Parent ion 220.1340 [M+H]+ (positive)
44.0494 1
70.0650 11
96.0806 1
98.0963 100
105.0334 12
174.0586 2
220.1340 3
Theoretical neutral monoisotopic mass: 219.1259. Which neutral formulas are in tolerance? C6H17N7S (+0.5 ppm), C10H18FNO3 (-1.6 ppm), C13H17NO2 (+3.6 ppm). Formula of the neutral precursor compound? C13H17NO2. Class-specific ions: 105.0334 = benzoyl, 70.0650 = pyrrolinium (proline/pyrrolidine immonium). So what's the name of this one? (S)-UFR2709. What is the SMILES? CN1CCCC1COC(=O)c1ccccc1. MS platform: Orbitrap ID-X. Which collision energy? NCE 30%.
